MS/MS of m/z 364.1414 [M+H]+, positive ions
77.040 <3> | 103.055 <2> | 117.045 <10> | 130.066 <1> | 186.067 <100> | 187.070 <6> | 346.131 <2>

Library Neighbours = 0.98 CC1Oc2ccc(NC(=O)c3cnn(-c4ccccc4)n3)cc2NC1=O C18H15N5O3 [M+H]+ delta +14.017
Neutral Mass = 363.1331
Candidate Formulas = C12H23F2NO9 (+0.1 ppm), C10H26ClN5O5S (-0.5 ppm), C19H17N5O3 (+2.7 ppm), C10H20F3N5O6 (-6.7 ppm), C19H20ClF2N3 (+7.6 ppm); 86 CHNOPSFCl formulas within 10 ppm
Formula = C19H17N5O3
Fragments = 186.067 C10H8N3O+, 117.045 C7H5N2+, 77.040 C6H5+
Smiles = c12ccc(NC(=O)c3nn(-c4ccccc4)nc3C)cc1NC(=O)C(C)O2
Instrument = Bruker timsTOF Pro 2
Collision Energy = 40 eV
